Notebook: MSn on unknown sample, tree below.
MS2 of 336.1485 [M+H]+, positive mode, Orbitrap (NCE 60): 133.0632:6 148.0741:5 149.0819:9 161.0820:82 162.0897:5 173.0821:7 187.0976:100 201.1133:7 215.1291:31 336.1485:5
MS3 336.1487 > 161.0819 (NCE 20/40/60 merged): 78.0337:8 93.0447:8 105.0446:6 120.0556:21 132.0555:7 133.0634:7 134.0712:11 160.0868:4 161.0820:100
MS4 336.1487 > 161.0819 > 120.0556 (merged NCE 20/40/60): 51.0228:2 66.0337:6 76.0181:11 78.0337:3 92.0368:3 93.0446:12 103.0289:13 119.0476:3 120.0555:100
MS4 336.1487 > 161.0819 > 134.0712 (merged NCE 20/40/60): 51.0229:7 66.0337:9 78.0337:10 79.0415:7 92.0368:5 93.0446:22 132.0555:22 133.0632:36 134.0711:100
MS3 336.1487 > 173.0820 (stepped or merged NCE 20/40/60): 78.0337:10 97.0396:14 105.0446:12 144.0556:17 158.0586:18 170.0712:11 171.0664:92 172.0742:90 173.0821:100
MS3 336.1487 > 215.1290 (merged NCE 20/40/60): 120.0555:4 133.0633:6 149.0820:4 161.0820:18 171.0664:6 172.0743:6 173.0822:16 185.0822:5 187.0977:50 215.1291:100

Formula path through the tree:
C15H22N5O2S+ -(C7H13NO2S)-> C8H9N4+ -(C2H3N)-> C6H6N3+
C15H22N5O2S+ -(C7H13NO2S)-> C8H9N4+ -(CHN)-> C7H8N3+
C15H22N5O2S+ -(C6H13NO2S)-> C9H9N4+
C15H22N5O2S+ -(C3H7NO2S)-> C12H15N4+
1. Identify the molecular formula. C15H21N5O2S
2. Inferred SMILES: Cn1c(N2CCCC(NS(=O)(=O)C3CC3)C2)nc2cccnc21
